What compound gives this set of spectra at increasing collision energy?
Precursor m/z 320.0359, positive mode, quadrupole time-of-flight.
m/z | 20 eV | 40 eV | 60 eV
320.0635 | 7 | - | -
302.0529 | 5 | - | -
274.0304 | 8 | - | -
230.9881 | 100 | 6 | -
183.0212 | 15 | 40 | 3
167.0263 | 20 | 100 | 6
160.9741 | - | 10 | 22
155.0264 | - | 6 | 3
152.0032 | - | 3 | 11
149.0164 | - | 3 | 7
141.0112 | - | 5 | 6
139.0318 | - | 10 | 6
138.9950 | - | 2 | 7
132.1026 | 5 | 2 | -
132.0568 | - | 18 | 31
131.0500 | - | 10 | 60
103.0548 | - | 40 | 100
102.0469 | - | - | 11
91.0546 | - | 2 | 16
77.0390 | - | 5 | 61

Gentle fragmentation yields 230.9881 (C9H8ClO3S+) as the main ion, while stronger fragmentation makes 103.0548 (C8H7+) the main ion.
adduct: [M+H]+
fragments: 230.9881 C9H8ClO3S+, 167.0263 C9H8ClO+, 139.0318 C8H8Cl+, 131.0500 C9H7O+, 103.0548 C8H7+, 102.0469 C8H6+, 91.0546 C7H7+, 77.0390 C6H5+
formula: C12H14ClNO5S
smiles: CC1Cc2cc(S(=O)(=O)N(C)CC(=O)O)cc(Cl)c2O1
